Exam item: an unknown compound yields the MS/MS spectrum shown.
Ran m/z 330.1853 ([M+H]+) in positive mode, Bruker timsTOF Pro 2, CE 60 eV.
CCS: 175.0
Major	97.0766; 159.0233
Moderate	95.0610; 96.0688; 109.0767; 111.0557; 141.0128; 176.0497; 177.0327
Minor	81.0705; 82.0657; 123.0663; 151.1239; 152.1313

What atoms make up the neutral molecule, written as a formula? C15H27N3O3S. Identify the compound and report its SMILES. Cc1nn(CC(C)C)c(C)c1S(=O)(=O)NC(C)C1CCOC1.
